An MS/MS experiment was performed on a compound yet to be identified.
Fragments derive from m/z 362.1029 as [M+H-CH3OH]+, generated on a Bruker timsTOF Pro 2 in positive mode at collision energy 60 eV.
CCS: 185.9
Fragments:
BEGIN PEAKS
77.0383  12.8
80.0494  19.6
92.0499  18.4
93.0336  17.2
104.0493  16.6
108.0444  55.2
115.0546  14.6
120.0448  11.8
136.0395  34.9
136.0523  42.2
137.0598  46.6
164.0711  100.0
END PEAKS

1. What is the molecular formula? C22H19NO6
2. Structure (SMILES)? COC(=O)c1ccc2ccccc2c1OCC(=O)Nc1ccc2c(c1)OCCO2
